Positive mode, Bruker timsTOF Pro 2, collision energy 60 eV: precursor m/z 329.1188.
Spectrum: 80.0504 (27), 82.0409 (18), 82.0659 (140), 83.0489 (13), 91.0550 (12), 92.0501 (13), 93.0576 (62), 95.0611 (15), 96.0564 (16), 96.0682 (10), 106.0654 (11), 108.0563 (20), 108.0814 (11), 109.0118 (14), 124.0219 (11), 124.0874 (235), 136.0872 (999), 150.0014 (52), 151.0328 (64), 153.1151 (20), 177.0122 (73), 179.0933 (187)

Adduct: [M+H]+
Formula: C15H16N6OS
Smiles: n12c(nnc1CNC(=O)Nc1nc3ccccc3s1)CCCC2
